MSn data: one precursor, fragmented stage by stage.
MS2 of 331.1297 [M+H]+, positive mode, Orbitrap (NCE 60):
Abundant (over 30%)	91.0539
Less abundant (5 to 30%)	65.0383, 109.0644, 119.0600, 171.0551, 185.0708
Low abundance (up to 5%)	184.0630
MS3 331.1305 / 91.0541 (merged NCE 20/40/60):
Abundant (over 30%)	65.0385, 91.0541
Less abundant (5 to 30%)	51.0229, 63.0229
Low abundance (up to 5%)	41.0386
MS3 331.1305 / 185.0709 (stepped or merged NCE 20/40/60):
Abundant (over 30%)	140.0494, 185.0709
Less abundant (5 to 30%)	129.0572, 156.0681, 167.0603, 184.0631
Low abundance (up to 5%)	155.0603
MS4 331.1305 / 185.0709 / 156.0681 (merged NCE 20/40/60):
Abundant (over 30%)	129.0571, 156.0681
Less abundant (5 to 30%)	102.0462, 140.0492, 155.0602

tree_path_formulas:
C18H15N6O+, minus C11H8N6O gives C7H7+
Which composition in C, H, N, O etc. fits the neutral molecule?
C18H14N6O
Structure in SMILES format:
Cc1ccc(-n2nnc(C(=O)Nc3cccc4ncccc34)n2)cc1
